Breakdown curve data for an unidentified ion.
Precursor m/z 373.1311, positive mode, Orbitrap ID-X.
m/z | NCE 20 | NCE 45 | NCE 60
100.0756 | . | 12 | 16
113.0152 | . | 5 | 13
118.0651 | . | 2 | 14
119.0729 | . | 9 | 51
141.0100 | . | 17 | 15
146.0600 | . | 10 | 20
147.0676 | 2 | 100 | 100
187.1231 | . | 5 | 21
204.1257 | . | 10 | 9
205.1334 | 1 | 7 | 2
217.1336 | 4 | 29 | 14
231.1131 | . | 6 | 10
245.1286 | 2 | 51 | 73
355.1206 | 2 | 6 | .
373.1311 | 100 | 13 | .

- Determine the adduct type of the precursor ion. [M+H]+
- Annotate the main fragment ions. 245.1286 C14H17N2O2+, 231.1131 C13H15N2O2+, 217.1336 C13H17N2O+, 187.1231 C12H15N2+, 146.0600 C9H8NO+, 141.0100 C7H6ClO+, 119.0729 C8H9N+, 118.0651 C8H8N+
- Which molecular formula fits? C20H21ClN2O3
- Which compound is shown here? 2-(4-chlorophenoxy)-N-[4-methyl-3-(2-oxopiperidin-1-yl)phenyl]acetamide
- Can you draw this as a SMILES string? Cc1ccc(NC(=O)COc2ccc(Cl)cc2)cc1N1CCCCC1=O
